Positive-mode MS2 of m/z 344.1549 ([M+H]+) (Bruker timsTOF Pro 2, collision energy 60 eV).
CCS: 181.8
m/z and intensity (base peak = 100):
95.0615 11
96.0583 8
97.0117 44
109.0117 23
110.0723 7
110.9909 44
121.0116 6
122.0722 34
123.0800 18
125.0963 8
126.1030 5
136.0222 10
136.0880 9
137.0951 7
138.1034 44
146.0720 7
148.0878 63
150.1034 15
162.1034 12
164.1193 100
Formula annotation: C17H21N5OS. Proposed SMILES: CC(C)c1nc2n(n1)CC(NCc1cc(-c3cccs3)on1)CC2.
